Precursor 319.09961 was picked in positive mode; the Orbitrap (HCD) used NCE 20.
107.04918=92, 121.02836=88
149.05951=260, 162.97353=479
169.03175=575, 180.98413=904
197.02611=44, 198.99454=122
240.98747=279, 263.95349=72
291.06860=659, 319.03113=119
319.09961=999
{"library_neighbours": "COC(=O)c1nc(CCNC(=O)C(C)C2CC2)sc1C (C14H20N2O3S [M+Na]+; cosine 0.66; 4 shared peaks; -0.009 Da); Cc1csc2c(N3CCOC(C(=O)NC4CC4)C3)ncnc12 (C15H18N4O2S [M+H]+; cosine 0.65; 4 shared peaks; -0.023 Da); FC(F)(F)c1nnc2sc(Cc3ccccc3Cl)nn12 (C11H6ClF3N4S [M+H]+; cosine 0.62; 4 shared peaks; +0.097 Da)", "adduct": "[M+H]+", "formula": "C17H18O4S", "fragments": "291.06860 C15H15O4S+, 169.03175 C8H9O2S+, 149.05951 C9H9O2+, 121.02836 C7H5O2+, 107.04918 C7H7O+", "neutral_losses": "C2H4 (ethylene) to 291.06860", "smiles": "CCOc1ccc(C(=O)Cc2ccc(S(C)(=O)=O)cc2)cc1"}
